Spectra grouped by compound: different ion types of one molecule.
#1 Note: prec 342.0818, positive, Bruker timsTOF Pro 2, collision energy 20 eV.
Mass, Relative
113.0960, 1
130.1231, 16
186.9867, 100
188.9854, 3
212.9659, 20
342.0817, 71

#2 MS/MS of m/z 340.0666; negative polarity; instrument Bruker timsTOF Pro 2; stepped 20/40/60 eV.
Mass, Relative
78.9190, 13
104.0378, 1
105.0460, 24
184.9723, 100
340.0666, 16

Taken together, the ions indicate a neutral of 341.0745 from 342.0818 as [M+H]+, 341.0739 from 340.0666 as [M-H]-.
Formula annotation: C14H20BrN3O2. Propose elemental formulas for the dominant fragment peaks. from the [M-H]- precursor, 184.9723 C6H6BrN2-; 105.0460 C6H5N2-; 78.9190 Br-. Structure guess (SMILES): Cc1nccc(NC(=O)NCC2(C)CCCCO2)c1Br.
